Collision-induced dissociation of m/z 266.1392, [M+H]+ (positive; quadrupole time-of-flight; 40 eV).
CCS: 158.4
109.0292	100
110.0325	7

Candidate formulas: C14H19NO4 (+1.9 ppm), C7H16F5N5 (-2.5 ppm), C12H21F2NOS (+2.8 ppm), C12H24FNS2 (-5.6 ppm), C15H20FNS (+7.1 ppm); 12 CHNOPSFCl formulas within 10 ppm
Molecular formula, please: C14H19NO4
Which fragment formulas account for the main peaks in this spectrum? 109.0292 C6H5O2+
Does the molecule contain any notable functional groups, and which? ester; amide; methoxy; piperidine; furan
Molecular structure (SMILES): COC(=O)C1CCN(C(=O)c2ccoc2C)CC1C
